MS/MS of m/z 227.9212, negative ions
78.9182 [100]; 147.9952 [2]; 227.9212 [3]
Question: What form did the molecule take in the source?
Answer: [M-H]-
Question: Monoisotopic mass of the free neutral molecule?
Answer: 228.9294
Question: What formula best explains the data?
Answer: C8H5BrClN
Question: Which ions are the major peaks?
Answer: 78.9182 Br-
Question: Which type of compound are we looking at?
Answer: Indoles and derivatives
Question: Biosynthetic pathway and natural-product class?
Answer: Alkaloids / Tryptophan alkaloids
Question: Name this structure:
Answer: 6-bromo-3-chloro-1H-indole
Question: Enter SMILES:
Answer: Clc1c[nH]c2cc(Br)ccc12
Question: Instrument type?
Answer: Orbitrap ID-X
Question: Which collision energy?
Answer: 60% (normalized)
